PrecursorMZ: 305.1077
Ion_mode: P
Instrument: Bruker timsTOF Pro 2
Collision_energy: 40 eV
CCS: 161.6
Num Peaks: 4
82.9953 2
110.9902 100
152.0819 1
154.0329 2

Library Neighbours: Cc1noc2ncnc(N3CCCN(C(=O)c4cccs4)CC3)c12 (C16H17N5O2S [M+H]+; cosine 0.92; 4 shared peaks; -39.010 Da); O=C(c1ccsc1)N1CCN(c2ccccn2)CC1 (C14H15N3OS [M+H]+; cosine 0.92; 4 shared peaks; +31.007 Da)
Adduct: [M+H]+
Formula: C14H16N4O2S
Smiles: COc1ccnc(N2CCN(C(=O)c3cccs3)CC2)n1
